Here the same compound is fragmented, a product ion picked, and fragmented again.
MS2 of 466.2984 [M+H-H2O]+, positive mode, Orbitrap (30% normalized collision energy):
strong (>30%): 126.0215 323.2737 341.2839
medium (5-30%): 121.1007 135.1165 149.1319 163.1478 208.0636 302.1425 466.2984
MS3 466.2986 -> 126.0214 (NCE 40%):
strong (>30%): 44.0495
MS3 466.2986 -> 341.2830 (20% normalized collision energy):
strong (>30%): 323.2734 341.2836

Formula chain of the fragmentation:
C26H44NO4S+ -(C24H36O)-> C2H8NO3S+
C26H44NO4S+ -(C2H7NO3S)-> C24H37O+
1. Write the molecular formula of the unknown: C26H45NO5S
2. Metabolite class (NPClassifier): Terpenoids; Steroids
3. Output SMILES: C(CNC(=O)CCC(C)C1CCC2C3CCC4CC(O)CCC4(C)C3CCC12C)S(=O)(=O)O
4. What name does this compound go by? Taurolithocholic acid
